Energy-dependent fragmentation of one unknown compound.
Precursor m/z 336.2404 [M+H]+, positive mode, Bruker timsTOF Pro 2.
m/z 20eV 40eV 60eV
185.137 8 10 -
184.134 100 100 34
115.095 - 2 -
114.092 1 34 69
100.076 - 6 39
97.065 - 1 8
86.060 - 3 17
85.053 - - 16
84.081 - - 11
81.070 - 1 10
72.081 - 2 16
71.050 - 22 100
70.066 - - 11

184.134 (C10H18NO2+) is most intense at low collision energy but is overtaken by 71.050 (C4H7O+) at high collision energy.
- Composition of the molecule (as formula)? C17H29N5O2
- Output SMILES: C1COC(C2CCCO2)CN1C(C)c1nnnn1C1CCCCC1
